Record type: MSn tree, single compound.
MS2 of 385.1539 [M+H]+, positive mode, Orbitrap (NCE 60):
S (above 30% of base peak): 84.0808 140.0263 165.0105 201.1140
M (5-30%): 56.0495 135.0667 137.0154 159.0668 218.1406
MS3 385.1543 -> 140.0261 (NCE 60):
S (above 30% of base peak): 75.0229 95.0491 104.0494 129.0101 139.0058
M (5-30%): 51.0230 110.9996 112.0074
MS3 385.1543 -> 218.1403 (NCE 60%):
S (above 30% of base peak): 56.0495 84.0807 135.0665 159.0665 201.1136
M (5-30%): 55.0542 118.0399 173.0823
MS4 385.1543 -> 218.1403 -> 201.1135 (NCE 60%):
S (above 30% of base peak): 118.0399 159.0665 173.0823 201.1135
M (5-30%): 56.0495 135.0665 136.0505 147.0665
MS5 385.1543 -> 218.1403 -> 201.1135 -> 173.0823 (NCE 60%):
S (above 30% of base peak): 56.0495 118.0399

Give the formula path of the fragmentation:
C19H22ClN6O+ -(C12H15N5O)-> C7H7ClN+
C19H22ClN6O+ -(C8H6ClNO)-> C11H16N5+ -(H3N)-> C11H13N4+ -(C2H4)-> C9H9N4+
formula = C19H21ClN6O
smiles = O=C(CNc1cccc(Cl)c1)NC1CCCN(c2ncnc3[nH]ccc23)C1
name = BTK IN-1
